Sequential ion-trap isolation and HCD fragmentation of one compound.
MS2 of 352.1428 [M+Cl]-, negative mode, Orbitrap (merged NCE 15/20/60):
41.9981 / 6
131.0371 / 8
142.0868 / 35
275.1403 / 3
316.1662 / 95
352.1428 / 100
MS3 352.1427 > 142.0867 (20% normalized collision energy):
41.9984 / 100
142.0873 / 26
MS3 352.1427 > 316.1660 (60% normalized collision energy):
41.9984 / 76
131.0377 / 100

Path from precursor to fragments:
C17H23ClN3O3- -(C10H11ClN2O)-> C7H12NO2-
C17H23ClN3O3- -(ClH)-> C17H22N3O3-
Q: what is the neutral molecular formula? C17H23N3O3. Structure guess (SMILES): Cc1noc(-c2ccccc2)c1NC(=O)NC(C)(C)C(C)(C)O.
